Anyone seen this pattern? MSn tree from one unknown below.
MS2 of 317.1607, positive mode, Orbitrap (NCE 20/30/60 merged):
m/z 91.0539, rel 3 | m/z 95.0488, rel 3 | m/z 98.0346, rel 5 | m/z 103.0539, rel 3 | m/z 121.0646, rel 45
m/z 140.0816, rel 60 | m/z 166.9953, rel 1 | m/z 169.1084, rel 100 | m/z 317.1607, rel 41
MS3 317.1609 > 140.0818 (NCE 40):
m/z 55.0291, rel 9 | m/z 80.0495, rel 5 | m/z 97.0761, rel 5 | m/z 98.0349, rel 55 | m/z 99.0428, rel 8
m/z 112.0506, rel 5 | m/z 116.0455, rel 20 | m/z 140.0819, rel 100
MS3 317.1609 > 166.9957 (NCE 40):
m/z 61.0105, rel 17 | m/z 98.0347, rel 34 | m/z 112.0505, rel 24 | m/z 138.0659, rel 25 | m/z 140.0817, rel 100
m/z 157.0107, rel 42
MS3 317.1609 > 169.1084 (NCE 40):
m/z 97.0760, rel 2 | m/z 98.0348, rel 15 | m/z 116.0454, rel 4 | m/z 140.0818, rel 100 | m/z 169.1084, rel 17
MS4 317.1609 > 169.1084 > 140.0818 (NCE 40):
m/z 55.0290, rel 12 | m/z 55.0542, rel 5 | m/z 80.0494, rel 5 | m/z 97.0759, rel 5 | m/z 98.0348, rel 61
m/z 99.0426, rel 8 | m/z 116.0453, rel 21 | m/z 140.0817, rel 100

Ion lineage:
C16H21N4O3+ -(C10H11NO2)-> C6H10N3O+
C16H21N4O3+ -(C9H8O2)-> C7H13N4O+ -(CH3N)-> C6H10N3O+
- How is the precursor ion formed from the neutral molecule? [M+H]+
- Neutral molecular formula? C16H20N4O3
- Best-matching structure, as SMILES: Cc1ccc(CC(=O)N2CCCC(c3n[nH]c(=O)[nH]3)C2)cc1O
